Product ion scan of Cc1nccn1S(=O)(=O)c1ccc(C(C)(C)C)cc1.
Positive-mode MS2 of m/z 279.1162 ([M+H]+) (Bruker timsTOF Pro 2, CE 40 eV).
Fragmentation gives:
#1 Mz 77.040 Int 0.10
#2 Mz 79.055 Int 0.07
#3 Mz 91.055 Int 0.75
#4 Mz 93.071 Int 0.11
#5 Mz 103.055 Int 0.07
#6 Mz 105.071 Int 1.00
#7 Mz 107.086 Int 0.03
#8 Mz 115.055 Int 0.11
#9 Mz 117.071 Int 0.14
#10 Mz 118.078 Int 0.14
#11 Mz 131.087 Int 0.17
#12 Mz 133.102 Int 0.71
#13 Mz 151.112 Int 0.04
#14 Mz 161.108 Int 0.17
